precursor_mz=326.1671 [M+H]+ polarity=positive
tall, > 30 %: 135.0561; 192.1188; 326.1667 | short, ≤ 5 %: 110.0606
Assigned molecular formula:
C19H20FN3O
Calculated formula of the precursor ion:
C19H21FN3O+
Note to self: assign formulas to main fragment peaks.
192.1188 C12H15FN+, 135.0561 C7H7N2O+
Structure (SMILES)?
Cc1cc(NC(=O)N2CCC(=Cc3ccccc3F)CC2)ccn1
MS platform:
Bruker timsTOF Pro 2
CE:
20 eV
CCS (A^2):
188.1
